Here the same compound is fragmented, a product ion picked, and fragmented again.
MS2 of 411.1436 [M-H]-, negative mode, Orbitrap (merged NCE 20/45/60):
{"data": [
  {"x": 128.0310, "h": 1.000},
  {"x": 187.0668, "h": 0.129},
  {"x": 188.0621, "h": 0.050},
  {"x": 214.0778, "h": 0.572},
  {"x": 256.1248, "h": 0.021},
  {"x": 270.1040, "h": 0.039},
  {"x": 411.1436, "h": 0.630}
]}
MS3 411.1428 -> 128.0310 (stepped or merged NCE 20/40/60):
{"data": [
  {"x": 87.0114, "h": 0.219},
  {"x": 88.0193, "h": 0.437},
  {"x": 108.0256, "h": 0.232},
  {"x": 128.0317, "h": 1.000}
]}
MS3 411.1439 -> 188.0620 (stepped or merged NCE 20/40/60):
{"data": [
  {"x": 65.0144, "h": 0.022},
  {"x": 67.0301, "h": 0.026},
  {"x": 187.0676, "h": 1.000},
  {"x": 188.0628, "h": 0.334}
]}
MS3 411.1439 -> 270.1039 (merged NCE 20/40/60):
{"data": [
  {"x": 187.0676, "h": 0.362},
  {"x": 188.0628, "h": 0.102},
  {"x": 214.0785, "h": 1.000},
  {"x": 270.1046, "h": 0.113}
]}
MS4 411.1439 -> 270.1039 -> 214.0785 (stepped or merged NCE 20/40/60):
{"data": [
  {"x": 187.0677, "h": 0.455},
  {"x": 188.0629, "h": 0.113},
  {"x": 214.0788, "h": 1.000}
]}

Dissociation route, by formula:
C22H18F3N4O- -(C16H14FN3O)-> C6H4F2N-
C22H18F3N4O- -(C12H11F2NO)-> C10H7FN3-
{"formula": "C22H19F3N4O", "smiles": "c1(F)cc(F)cc(NC(=O)C2CCCN(c3ccnc(-c4ccc(F)cc4)n3)C2)c1"}
